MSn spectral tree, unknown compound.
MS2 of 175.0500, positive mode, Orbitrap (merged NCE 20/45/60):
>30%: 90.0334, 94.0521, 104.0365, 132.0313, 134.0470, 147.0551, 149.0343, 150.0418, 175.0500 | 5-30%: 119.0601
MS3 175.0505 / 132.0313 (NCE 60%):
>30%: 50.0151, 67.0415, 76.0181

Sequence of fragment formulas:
C9H7N2O2+, minus C2H3O gives C7H4N2O+
- Which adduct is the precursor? [M+H-H2O]+
- Formula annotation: C9H8N2O3
- Identified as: 7-METHOXYIMIDAZO[1,2-A]PYRIDINE-8-CARBOXYLIC ACID
- Molecular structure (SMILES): COc1ccn2ccnc2c1C(=O)O
